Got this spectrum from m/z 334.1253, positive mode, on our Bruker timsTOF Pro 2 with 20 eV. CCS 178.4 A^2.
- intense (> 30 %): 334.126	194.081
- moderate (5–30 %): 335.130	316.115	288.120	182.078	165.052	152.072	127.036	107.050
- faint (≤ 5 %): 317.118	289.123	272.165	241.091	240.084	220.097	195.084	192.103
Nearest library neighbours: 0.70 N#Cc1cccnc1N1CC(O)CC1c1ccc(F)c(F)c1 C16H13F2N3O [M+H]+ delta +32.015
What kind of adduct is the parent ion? [M+H]+
Formula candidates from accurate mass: C18H17F2NO3 (+1.1 ppm), C21H19NOS (-2.1 ppm), C10H21F2N3O5S (+3.1 ppm), C11H22F3N3OS2 (+7.2 ppm), C13H15F4N5O (-9.8 ppm); 63 CHNOPSFCl formulas within 10 ppm
MolecularFormula: C18H17F2NO3
Ion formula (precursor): C18H18F2NO3+
Annotated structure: O=C(COc1ccccc1)N1CC(O)CC1c1ccc(F)c(F)c1
